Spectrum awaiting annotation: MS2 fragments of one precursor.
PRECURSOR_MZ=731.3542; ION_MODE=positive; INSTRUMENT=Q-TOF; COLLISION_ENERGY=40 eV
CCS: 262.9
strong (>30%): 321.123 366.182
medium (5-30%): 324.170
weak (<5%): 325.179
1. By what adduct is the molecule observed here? [2M+H]+
2. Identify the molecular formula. C21H23N3O3
3. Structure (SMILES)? CCNC(=O)c1ccc(C)c(NC(=O)c2ccc3c(c2)CCN3C(C)=O)c1
4. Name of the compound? 1-acetyl-N-[5-(ethylcarbamoyl)-2-methylphenyl]-2,3-dihydro-1H-indole-5-carboxamide
